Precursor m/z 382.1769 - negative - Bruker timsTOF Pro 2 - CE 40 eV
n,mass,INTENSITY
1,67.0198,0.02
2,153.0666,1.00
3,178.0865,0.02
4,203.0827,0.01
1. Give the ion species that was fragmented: [M-H]-
2. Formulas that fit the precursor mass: C21H25N3O4 (-0.9 ppm), C17H29F3NO3P (+1.2 ppm), C16H25F4N3O3 (+2.5 ppm), C14H31ClN5O3P (-2.9 ppm), C15H31Cl2N5O2 (-3.4 ppm); 68 CHNOPSFCl formulas within 10 ppm
3. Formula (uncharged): C21H25N3O4
4. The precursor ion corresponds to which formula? C21H24N3O4-
5. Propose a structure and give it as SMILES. CCNC(=O)c1ccc(CNC(=O)C2CCCCN2C(=O)c2ccco2)cc1
